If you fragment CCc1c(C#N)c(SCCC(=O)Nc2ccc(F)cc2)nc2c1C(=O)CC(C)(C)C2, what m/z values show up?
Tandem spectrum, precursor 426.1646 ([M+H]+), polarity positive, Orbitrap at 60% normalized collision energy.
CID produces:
**over 30%** 166.0660,205.0427,261.1052
**5 to 30%** 55.0177,110.0398,112.0554,124.0554,138.0347
